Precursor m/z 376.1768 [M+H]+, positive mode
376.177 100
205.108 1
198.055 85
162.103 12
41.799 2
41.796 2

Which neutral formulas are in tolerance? C21H21N5O2 (0.0 ppm), C15H28F3NO4S (+1.1 ppm), C11H30N5O5PS (-2.7 ppm); 37 CHNOPSFCl formulas within 5 ppm. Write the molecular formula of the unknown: C21H21N5O2. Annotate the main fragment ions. 198.055 C12H8NO2+, 162.103 C9H12N3+. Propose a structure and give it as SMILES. Nc1nccc(C2CCCN(C(=O)c3ccc(Oc4cccnc4)cc3)C2)n1. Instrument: Orbitrap ID-X. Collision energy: NCE 20.
